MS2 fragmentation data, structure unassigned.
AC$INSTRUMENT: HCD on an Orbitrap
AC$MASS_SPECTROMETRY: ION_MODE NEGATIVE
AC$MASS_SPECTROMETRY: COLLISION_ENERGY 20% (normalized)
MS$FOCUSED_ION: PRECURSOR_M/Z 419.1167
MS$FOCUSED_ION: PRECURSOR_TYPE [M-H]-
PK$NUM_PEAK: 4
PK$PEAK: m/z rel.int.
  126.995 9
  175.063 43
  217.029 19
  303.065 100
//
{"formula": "C24H21ClN2O3", "smiles": "CC(C)(Oc1ccc(Cl)cc1)C(=O)Nc1ccc(OCc2ccc(C#N)cc2)cc1", "name": "AMPK activator 4"}
